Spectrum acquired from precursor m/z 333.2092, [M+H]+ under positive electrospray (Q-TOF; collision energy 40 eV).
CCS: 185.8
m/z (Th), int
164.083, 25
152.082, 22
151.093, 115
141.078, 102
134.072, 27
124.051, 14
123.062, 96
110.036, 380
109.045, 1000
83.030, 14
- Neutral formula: C18H25FN4O
- Candidate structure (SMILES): CC(C)C(c1ccc(F)cc1)N(C)C(=O)c1cnn(C(C)C)c1N
